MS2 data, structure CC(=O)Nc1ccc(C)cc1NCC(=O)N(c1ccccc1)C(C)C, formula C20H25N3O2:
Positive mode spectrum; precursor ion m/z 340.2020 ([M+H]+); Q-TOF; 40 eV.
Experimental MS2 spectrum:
-----
106.066 = 0.23 "C7H8N+"
108.082 = 0.20 "C7H10N+"
134.061 = 0.16 "C8H8NO+"
135.093 = 1.00 "C8H11N2+"
147.093 = 0.35 "C9H11N2+"
159.093 = 0.41 "C10H11N2+"
280.145 = 0.65 "C17H18N3O+"
322.192 = 0.21 "C20H24N3O+"
-----
CCS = 184.2
